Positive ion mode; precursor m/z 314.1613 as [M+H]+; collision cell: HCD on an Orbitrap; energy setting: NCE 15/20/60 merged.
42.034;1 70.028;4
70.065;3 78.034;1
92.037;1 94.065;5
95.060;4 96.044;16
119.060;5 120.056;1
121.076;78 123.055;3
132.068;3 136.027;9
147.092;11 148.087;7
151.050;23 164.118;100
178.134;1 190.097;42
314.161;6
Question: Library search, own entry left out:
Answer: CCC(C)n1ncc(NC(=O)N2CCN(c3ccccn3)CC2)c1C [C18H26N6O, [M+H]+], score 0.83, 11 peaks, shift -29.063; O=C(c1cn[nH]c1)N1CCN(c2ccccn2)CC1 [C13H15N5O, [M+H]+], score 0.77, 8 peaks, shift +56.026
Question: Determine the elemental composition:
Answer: C16H19N5O2
Question: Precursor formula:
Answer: C16H20N5O2+
Question: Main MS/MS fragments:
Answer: 190.097 C10H12N3O+; 164.118 C9H14N3+; 151.050 C7H7N2O2+; 148.087 C8H10N3+; 147.092 C9H11N2+; 136.027 C6H4N2O2+; 121.076 C7H9N2+; 96.044 C5H6NO+
Question: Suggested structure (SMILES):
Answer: COc1ncccc1NC(=O)N1CCN(c2ccccn2)CC1
